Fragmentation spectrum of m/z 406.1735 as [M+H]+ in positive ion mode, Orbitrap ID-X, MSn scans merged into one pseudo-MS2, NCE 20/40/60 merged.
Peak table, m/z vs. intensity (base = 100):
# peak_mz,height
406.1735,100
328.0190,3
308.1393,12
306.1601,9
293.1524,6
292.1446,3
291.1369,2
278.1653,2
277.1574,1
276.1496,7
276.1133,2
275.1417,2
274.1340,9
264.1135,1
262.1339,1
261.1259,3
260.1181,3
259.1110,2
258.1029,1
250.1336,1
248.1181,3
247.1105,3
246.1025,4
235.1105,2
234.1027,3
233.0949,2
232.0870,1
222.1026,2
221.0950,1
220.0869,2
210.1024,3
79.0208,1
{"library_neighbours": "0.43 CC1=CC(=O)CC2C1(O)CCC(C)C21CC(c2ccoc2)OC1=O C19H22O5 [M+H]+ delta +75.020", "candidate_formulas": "C21H22F3N3O2 (-0.5 ppm), C26H25ClFN (+0.7 ppm), C10H25ClFN9O5 (+2.7 ppm), C18H31NO5S2 (+4.6 ppm); 60 CHNOPSFCl formulas within 5 ppm", "formula": "C21H22F3N3O2", "fragments": "308.1393 C18H18N3O2+; 306.1601 C19H20N3O+; 276.1496 C18H18N3+; 274.1340 C18H16N3+; 246.1025 C16H12N3+", "smiles": "COc1ccc(-c2c(C#N)c(N)nc3c2CCCCC3)cc1COCC(F)(F)F"}
